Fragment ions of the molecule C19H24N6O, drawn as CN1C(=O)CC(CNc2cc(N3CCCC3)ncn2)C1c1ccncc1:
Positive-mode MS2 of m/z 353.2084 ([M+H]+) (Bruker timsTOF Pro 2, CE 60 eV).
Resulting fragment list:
79.0297 7 C4H3N2+
80.0502 29 C5H6N+
93.0580 6 C6H7N+
105.0456 15 C6H5N2+
107.0610 27 C6H7N2+
110.0607 7 C6H8NO+
117.0578 31 C8H7N+
120.0759 14
121.0766 75 C7H9N2+
130.0656 52 C9H8N+
132.0813 10 C9H10N+
135.0670 15 C6H7N4+
146.0828 6 C9H10N2+
161.1076 12 C10H13N2+
165.1141 37 C8H13N4+
177.1140 100 C9H13N4+
191.0933 32 C9H11N4O+
203.1296 18 C11H15N4+
